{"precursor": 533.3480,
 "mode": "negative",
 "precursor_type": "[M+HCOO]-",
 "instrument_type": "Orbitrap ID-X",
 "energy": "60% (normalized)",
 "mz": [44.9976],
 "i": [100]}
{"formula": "C30H48O5", "smiles": "CC1CC(C(O)C(C)(C)O)OC2CC3(C)C(=C12)CC(O)C1C2(C)CCC(=O)C(C)(C)C2CCC13C", "name": "alisol F"}
